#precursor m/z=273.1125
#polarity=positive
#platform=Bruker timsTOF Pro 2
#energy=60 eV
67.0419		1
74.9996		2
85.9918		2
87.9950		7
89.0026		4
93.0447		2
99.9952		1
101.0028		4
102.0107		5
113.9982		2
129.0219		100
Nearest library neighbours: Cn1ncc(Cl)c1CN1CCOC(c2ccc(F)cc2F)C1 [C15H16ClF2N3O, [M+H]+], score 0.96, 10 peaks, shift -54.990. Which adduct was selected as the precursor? [M+H]+. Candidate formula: C11H17ClN4O2. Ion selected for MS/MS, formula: C11H18ClN4O2+. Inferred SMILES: COC1CC(C(N)=O)N(Cc2c(Cl)cnn2C)C1. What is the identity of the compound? (2S,4S)-1-[(4-chloro-1-methyl-1H-pyrazol-5-yl)methyl]-4-methoxypyrrolidine-2-carboxamide.
